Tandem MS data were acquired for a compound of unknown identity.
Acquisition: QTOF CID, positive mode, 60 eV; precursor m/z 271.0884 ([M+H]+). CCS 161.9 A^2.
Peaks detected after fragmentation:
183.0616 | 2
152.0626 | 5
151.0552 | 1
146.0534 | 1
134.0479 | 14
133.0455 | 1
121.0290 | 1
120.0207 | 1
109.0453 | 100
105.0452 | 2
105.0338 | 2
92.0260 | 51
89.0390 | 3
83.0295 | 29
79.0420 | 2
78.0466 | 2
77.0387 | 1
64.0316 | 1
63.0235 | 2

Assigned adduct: [M+H]+. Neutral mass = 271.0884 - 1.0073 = 270.0811 Da.
Of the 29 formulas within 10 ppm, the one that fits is C15H11FN2O2 (+2.5 ppm, RDBE 11).
Fragment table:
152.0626 C12H8+, loss of C3H4FN2O2
134.0479 C7H6N2O+, loss of C8H6FO
109.0453 C7H6F+, loss of C8H6N2O2; fluorobenzyl
92.0260 C6H4O+, loss of C9H8FN2O
Explained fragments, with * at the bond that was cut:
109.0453 *Cc1ccc(F)cc1
92.0260 *Oc1cccc(*)c1
Assigned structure Fc1ccc(COc2cccc(-c3nnco3)c2)cc1; molecular formula C15H11FN2O2.
